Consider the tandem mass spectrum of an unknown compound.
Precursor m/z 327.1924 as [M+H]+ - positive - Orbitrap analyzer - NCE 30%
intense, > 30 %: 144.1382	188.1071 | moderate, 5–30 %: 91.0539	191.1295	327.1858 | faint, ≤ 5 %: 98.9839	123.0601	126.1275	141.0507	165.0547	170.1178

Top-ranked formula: C17H22N6O
What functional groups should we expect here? lactam; aniline nitrogen; benzene ring
Suggested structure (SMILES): CN(c1nnnn1Cc1ccc(CN2CCCC2=O)cc1)C1CC1
